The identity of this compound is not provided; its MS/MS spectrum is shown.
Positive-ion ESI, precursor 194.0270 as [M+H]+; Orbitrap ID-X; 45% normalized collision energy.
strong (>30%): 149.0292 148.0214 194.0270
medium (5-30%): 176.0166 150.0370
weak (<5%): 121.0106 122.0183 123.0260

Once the [M+H]+ adduct is accounted for, M = 194.0270 - 1.0073 = 193.0197 Da.
3 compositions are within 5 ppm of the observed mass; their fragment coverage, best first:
C9H7NO2S -0.1 ppm, 100%
C7HF2N5 -1.4 ppm, 0%
C4H8ClN5S +4.3 ppm, 0%
C9H7NO2S explains m/z 149.0292 as C8H7NS+, a fragment for which C7HF2N5 has no subformula.
Best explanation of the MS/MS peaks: C9H7NO2S (-0.1 ppm, RDBE 7).
Working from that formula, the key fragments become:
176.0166 C9H6NOS+, loss of water (H2O)
150.0370 C8H8NS+, loss of carbon dioxide (CO2)
149.0292 C8H7NS+, loss of CHO2
148.0214 C8H6NS+, loss of formic acid (or H2O + CO) (CH2O2)
Which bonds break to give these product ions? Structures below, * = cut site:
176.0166 *C(=O)Cc1ccc2ncsc2c1
150.0370 *Cc1ccc2ncsc2c1
149.0292 *Cc1ccc2ncsc2c1
148.0214 *Cc1ccc2ncsc2c1
Confirmed: O=C(O)Cc1ccc2ncsc2c1 (C9H7NO2S).
